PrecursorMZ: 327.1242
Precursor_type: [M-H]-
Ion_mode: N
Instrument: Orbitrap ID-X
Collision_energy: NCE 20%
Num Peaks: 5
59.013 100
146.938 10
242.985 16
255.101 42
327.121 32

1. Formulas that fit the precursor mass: C10H22FN4O5P (+0.9 ppm), C12H26ClN2O4P (-1.2 ppm), C19H20O5 (+1.2 ppm), C20H24S2 (-1.4 ppm), C17H22F2O2S (+1.9 ppm); 25 CHNOPSFCl formulas within 5 ppm
2. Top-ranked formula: C19H20O5
3. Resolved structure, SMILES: COc1ccccc1C(=O)C(CCC(=O)O)c1ccccc1OC
4. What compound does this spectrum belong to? 4,5-bis(2-methoxyphenyl)-5-oxopentanoic acid
